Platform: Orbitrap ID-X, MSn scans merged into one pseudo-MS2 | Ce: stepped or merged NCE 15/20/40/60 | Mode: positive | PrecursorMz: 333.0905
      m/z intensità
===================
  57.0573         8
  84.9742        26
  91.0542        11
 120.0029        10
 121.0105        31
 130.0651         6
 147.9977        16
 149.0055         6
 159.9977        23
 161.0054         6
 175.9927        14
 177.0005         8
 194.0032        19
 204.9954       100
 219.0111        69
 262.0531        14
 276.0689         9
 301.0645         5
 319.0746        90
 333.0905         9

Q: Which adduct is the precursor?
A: [M+H]+
Q: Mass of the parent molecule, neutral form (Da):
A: 332.0831
Q: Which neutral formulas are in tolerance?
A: C10H15F3N2O7 (+0.3 ppm), C16H16N2O4S (+0.4 ppm), C16H14ClFN4O (-2.4 ppm), C9H13F5N6S (-3.1 ppm); 46 CHNOPSFCl formulas within 5 ppm
Q: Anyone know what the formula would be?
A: C16H16N2O4S
Q: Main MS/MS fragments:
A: 319.0746 C15H15N2O4S+; 219.0111 C11H7O3S+; 204.9954 C10H5O3S+
Q: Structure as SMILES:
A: COC(=O)c1cccc2sc(C(=O)N3CC(=O)NC(C)C3)cc12
